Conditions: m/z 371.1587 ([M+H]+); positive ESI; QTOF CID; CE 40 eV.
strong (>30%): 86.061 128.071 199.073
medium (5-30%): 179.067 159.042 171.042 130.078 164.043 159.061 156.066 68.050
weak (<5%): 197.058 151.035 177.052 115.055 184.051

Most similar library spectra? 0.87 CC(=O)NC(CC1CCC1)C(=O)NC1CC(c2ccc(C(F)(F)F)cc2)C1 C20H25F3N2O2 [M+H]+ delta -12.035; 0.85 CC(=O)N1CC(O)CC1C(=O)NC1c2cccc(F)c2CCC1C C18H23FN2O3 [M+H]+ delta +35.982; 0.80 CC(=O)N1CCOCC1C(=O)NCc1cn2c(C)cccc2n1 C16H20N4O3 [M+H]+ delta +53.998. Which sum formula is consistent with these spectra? C18H21F3N2O3. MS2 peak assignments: 199.073 C11H10F3+, 179.067 C11H9F2+, 159.042 C8H6F3+, 128.071 C6H10NO2+, 86.061 C4H8NO+. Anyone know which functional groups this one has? amide, alcohol, benzene ring, pyrrolidine, trifluoromethyl. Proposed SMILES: CC(=O)N1CC(O)CC1C(=O)NC1(c2cccc(C(F)(F)F)c2)CCC1.
